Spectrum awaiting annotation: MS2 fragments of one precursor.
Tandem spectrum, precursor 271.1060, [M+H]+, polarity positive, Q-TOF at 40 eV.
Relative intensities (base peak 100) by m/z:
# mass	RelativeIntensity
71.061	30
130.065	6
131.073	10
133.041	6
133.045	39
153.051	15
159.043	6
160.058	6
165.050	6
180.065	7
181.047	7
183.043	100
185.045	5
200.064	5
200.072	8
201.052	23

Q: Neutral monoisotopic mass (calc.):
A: 270.0980
Q: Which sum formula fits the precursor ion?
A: C13H14F3N2O+
Q: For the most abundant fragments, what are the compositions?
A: 183.043 C10H6F3+; 133.045 C9H6F+; 71.061 C3H7N2+
Q: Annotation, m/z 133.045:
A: C9H6F+
Q: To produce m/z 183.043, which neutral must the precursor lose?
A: C3H8N2O
Q: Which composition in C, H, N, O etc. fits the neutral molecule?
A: C13H13F3N2O
Q: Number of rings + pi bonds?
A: 7
Q: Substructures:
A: urea, benzene ring, trifluoromethyl, alkyne
Q: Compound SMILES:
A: CCNC(=O)NCC#Cc1cccc(C(F)(F)F)c1
